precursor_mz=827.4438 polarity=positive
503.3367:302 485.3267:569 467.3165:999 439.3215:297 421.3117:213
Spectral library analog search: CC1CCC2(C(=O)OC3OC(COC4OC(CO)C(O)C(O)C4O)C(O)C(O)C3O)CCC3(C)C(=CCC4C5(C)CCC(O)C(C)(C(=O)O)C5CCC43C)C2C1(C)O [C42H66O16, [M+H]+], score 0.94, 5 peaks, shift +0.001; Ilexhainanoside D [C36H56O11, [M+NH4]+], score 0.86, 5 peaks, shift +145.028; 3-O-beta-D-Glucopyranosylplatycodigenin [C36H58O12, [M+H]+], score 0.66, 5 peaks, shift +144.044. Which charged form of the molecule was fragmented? [M+H]+. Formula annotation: C42H66O16. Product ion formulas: 503.3367 C30H47O6+; 485.3267 C30H45O5+; 467.3165 C30H43O4+; 439.3215 C29H43O3+; 421.3117 C29H41O2+. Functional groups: carboxylic acid, ester, alcohol, glycoside. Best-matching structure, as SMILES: CC1(C)CCC2(C(=O)OC3OC(COC4OC(CO)C(O)C(O)C4O)C(O)C(O)C3O)CCC3(C)C(=CCC4C5(C)CCC(O)C(C)(C(=O)O)C5CCC43C)C2C1O. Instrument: Orbitrap ID-X. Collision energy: NCE 20.
